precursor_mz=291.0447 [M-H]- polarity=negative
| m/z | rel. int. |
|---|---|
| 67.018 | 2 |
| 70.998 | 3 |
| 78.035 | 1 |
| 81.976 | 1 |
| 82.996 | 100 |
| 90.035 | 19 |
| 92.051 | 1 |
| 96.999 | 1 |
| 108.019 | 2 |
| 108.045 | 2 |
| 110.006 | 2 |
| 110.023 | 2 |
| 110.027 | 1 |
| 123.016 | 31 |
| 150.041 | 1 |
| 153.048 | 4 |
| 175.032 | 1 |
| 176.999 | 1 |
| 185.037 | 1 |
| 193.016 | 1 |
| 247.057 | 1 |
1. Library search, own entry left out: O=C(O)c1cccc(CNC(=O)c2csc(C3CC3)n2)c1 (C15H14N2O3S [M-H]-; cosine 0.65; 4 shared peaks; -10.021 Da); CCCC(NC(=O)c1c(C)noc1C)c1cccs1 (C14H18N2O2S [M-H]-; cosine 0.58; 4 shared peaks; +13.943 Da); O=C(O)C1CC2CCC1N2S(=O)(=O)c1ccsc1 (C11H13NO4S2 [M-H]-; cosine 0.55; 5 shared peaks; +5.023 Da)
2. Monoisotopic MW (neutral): 292.0518
3. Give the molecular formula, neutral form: C13H12N2O4S
4. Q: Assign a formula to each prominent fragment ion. 153.048 C7H9N2S-, 123.016 C6H5NS-, 90.035 C6H4N-
5. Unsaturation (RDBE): 9
6. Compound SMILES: O=C(O)c1csc(C2CCCN2C(=O)c2ccco2)n1
7. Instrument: Bruker timsTOF Pro 2
8. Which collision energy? 60 eV
9. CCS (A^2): 171.6
